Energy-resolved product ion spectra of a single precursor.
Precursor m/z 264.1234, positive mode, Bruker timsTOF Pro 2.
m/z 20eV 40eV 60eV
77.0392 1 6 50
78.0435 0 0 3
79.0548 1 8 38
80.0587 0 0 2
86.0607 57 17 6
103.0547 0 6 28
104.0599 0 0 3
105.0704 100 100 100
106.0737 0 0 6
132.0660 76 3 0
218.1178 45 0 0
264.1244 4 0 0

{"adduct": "[M+H]+", "formula": "C14H17NO4", "smiles": "Cc1ccc(CC(=O)NC2CCOC2C(=O)O)cc1", "name": "rac-(2R,3S)-3-[2-(4-methylphenyl)acetamido]oxolane-2-carboxylic acid"}
